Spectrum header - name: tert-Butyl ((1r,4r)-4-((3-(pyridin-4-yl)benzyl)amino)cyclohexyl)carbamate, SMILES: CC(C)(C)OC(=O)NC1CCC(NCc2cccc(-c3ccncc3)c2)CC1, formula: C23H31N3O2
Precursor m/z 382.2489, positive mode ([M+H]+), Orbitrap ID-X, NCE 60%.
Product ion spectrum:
57.0696;3 = C4H9+ / 62.0233;15 = CH4NO2+ / 74.0233;5 = C2H4NO2+ / 79.0538;6 = C6H7+ / 81.0695;86 = C6H9+ / 98.0960;11 = C6H12N+ / 141.0696;3 = C11H9+ / 142.0859;16 = C7H12NO2+ / 167.0728;12 = C12H9N+ / 168.0805;100 = C12H10N+ / 169.0758;3 / 170.0962;4 = C12H12N+ / 185.1071;14 = C12H13N2+
